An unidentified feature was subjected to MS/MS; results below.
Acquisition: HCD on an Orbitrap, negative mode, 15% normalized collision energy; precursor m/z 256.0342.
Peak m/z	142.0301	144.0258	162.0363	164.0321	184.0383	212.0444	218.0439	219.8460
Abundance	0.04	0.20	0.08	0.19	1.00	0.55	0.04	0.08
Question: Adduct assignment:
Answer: [M-H]-
Question: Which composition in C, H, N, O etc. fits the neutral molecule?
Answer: C10H6F3N3O2
Question: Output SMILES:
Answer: O=C(O)c1nnn(-c2ccccc2)c1C(F)(F)F
